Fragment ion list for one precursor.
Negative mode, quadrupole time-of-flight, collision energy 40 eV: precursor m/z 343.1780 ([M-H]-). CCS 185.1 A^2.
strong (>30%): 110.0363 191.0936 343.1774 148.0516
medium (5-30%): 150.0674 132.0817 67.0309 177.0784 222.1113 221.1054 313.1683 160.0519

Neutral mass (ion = [M-H]-): 343.1780 + 1.0073 = 344.1853 Da.
Elemental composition C18H24N4O3 (+1.3 ppm, RDBE 9), picked from 44 formulas within 10 ppm.
Given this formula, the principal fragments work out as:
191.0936 C9H11N4O-, loss of C9H12O2
150.0674 C7H8N3O-, loss of C11H15NO2
148.0516 C7H6N3O-, loss of C11H17NO2
132.0817 C9H10N-, loss of C9H13N3O3
110.0363 C4H4N3O-, loss of C14H19NO2
The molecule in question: N-{[(3S,5R)-4-benzyl-3-(hydroxymethyl)-5-methylmorpholin-3-yl]methyl}-1H-imidazole-2-carboxamide (C18H24N4O3), SMILES CC1COCC(CO)(CNC(=O)c2ncc[nH]2)N1Cc1ccccc1.
